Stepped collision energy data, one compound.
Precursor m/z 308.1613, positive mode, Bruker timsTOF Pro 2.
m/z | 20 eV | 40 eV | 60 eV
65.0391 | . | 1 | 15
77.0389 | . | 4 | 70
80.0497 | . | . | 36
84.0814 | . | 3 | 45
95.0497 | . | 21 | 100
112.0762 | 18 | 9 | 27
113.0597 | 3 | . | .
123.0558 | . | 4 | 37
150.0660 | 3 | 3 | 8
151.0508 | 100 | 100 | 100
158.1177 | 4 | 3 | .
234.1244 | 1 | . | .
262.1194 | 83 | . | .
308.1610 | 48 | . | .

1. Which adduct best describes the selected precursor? [M+H]+
2. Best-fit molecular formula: C15H21N3O4
3. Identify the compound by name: ethyl 1-(5,6-dimethyl-3-oxo-2,3-dihydropyridazine-4-carbonyl)piperidine-3-carboxylate
4. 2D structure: CCOC(=O)C1CCCN(C(=O)c2c(C)c(C)n[nH]c2=O)C1
